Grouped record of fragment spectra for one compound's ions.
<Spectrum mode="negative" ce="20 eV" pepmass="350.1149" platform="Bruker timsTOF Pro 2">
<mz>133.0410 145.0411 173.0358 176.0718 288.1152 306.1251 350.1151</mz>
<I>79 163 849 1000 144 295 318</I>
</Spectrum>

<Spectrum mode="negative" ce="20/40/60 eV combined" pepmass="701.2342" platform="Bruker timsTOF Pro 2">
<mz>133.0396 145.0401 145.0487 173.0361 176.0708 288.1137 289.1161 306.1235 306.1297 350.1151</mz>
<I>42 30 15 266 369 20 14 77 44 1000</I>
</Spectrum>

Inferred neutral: 351.1222 from 350.1149 as [M-H]-; 351.1207 from 701.2342 as [2M-H]-
Which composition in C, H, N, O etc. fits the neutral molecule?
C19H17N3O4
Which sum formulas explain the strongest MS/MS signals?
from the [M-H]- precursor, 306.1251 C18H16N3O2-; 288.1152 C18H14N3O-; 176.0718 C10H10NO2-; 173.0358 C9H5N2O2-; 145.0411 C8H5N2O-
Structure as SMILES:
O=C(O)C1Cc2ccccc2CN1C(=O)Cn1c(=O)[nH]c2ccccc21
